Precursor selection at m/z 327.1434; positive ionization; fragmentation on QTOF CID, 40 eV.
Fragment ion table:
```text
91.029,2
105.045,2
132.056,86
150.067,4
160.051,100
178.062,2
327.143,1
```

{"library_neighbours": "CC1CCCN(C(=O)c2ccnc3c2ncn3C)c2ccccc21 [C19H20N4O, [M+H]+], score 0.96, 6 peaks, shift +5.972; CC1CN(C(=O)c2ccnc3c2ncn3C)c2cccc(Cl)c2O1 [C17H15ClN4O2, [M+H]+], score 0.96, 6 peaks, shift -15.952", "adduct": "[M+H]+", "formula": "C15H17F3N4O", "fragments": "160.051 C8H6N3O+", "smiles": "Cn1cnc2c(C(=O)N3CCCC(CC(F)(F)F)C3)ccnc21"}
